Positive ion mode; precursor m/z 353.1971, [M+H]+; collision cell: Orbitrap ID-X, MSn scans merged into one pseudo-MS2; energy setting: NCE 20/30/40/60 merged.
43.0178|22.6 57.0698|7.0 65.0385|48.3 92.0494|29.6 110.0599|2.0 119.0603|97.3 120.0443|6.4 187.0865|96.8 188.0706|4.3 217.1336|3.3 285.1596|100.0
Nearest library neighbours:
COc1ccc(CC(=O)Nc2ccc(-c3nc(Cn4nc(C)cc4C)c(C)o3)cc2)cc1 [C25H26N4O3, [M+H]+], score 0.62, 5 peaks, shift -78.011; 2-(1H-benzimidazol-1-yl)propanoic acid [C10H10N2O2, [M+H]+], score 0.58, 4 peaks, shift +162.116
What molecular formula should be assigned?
C20H24N4O2
Which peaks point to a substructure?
57.0698 = butyl cation
Identity:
3,3-DIMETHYL-N-(4-{5-METHYL-4-[(1H-PYRAZOL-1-YL)METHYL]-1,3-OXAZOL-2-YL}PHENYL)BUTANAMIDE
Elucidated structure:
Cc1oc(-c2ccc(NC(=O)CC(C)(C)C)cc2)nc1Cn1cccn1
